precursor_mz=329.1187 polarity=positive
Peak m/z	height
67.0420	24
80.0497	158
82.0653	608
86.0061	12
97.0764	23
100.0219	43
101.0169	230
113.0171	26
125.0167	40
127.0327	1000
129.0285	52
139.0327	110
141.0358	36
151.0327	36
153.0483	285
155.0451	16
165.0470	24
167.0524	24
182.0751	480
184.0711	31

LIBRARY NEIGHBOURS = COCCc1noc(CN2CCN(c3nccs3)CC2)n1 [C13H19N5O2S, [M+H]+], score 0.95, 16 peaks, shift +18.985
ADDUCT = [M+H]+
NEUTRAL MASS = 328.1106
CANDIDATE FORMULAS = C11H19ClF2N4O3 (+0.1 ppm), C15H16N6OS (+2.4 ppm), C19H20O3S (-5.8 ppm), C13H19F3O6 (-5.9 ppm), C13H26Cl2N2OS (-8.7 ppm); 66 CHNOPSFCl formulas within 10 ppm
FORMULA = C15H16N6OS
FRAGMENTS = 182.0751 C8H12N3S+; 153.0483 C7H9N2S+; 127.0327 C5H7N2S+; 101.0169 C3H5N2S+; 82.0653 C5H8N+
NAME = 1-{[3-(pyridin-2-yl)-1,2,4-oxadiazol-5-yl]methyl}-4-(1,3-thiazol-2-yl)piperazine
SMILES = n1ccsc1N1CCN(Cc2nc(-c3ccccn3)no2)CC1
INSTRUMENT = Bruker timsTOF Pro 2
COLLISION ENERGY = 40 eV
CCS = 166.6
